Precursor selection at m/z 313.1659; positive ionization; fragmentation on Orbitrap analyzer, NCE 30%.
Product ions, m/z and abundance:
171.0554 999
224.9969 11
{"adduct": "[M+H]+", "candidate_formulas": "C17H20N4O2 (0.0 ppm), C17H28OS2 (+1.5 ppm), C12H21ClN8 (+2.7 ppm), C12H23F3N4S (-3.0 ppm), C11H26Cl2N6 (-3.1 ppm); 17 CHNOPSFCl formulas within 5 ppm", "formula": "C17H20N4O2", "smiles": "CC(=O)N1CCC(NC(=O)c2ccccc2-c2cn[nH]c2)CC1"}
